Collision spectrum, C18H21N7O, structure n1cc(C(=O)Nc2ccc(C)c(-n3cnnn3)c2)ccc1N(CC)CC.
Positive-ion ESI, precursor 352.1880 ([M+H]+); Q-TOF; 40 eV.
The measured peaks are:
mz & I % & ion \\
93.045 & 3 & C5H5N2+ \\
94.066 & 2 &  \\
121.040 & 8 & C6H5N2O+ \\
123.092 & 3 & C7H11N2+ \\
147.056 & 2 & C8H7N2O+ \\
148.088 & 2 & C8H10N3+ \\
149.072 & 100 & C8H9N2O+ \\
177.103 & 43 & C10H13N2O+ \\
CCS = 180.8
